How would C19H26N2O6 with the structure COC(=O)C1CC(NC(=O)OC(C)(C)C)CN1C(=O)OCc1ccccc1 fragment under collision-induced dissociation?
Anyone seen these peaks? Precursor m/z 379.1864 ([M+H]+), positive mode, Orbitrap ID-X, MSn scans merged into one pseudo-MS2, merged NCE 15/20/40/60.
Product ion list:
{"mz": [65.0385, 91.0540, 235.1441, 279.1339], "intensity": [18, 100, 6, 41], "ann": ["C5H5+", "C7H7+", "C13H19N2O2+", "C14H19N2O4+"]}
